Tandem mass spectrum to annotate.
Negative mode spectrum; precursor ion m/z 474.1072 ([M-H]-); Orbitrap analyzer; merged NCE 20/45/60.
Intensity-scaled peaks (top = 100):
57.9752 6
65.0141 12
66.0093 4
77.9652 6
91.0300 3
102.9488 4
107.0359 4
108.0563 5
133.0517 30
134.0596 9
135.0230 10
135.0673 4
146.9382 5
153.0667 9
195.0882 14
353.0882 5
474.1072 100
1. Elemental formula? C18H23F2N5O4S2
2. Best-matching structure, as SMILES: CC(Nc1cc(NS(=O)(=O)N2CCC2)nc(SCc2cccc(F)c2F)n1)C(O)CO
